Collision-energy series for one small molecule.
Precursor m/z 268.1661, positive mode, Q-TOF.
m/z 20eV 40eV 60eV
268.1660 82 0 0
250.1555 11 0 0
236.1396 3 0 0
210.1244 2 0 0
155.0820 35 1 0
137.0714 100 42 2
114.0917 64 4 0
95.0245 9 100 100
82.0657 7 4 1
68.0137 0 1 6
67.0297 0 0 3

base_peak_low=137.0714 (C7H9N2O+); base_peak_high=95.0245 (C4H3N2O+)
1. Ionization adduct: [M+H]+
2. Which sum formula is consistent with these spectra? C13H21N3O3
3. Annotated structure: COC1CC(CO)N(C(=O)c2cn(C(C)C)cn2)C1
4. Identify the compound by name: [(2S,4R)-4-methoxy-1-[1-(propan-2-yl)-1H-imidazole-4-carbonyl]pyrrolidin-2-yl]methanol
